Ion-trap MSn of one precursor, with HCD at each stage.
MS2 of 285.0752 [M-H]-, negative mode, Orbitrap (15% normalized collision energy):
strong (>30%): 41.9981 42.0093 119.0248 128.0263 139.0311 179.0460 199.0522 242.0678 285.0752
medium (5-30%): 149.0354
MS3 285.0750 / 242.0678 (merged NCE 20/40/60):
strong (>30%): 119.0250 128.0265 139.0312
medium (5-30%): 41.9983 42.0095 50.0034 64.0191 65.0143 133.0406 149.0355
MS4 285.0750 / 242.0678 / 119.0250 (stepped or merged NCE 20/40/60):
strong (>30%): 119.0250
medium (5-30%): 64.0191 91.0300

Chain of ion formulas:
C9H10FN6O4-, minus CHNO gives C8H9FN5O3-
Composition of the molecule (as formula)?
C9H11FN6O4
Compound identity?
3'-Azido-3'-deoxy-5-fluorocytidine
Q: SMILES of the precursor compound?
n1(C2OC(CO)C(N=[N+]=[N-])C2O)cc(F)c(N)nc1=O
